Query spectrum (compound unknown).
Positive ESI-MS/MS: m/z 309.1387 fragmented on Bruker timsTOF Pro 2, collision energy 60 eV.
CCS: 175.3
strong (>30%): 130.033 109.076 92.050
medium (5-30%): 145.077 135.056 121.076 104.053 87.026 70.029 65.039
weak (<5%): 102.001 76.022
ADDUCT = [M+H]+
FORMULA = C14H20N4O2S
SMILES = Cc1ccc(NC(=O)CCNC(=O)N2CCSCC2)nc1
NAME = N-(5-methylpyridin-2-yl)-3-[(thiomorpholine-4-carbonyl)amino]propanamide
